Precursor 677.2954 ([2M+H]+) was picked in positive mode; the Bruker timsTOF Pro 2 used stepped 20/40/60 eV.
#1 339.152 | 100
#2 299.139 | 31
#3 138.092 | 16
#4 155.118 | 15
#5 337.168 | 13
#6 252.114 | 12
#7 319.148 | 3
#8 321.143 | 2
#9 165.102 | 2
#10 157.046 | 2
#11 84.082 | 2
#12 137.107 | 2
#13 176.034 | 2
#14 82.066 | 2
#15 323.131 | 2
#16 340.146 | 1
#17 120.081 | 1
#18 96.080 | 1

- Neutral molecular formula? C17H20F2N2O3
- What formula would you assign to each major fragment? 339.152 C17H21F2N2O3+; 299.139 C17H19N2O3+; 155.118 C8H15N2O+; 138.092 C8H12NO+
- What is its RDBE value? 8
- Report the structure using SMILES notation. C1CCC12NC(=O)CCC2NC(=O)Cc1ccccc1OC(F)F
